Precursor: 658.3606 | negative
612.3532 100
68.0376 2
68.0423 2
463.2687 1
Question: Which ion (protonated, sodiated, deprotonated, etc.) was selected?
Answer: [M+HCOO]-
Question: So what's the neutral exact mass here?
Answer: 613.3628
Question: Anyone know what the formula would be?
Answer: C36H47N5O4
Question: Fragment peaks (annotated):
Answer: 612.3532 C36H46N5O4-
Question: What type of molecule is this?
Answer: Carboxylic acids and derivatives / Amino acids, peptides, and analogues
Question: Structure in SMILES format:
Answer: CC(C)(C)NC(=O)C1CN(Cc2cccnc2)CCN1CC(O)CC(Cc1ccccc1)C(=O)NC1c2ccccc2CC1O
Question: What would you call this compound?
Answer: indinavir
Question: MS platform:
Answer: Orbitrap ID-X
Question: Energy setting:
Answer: 15% (normalized)
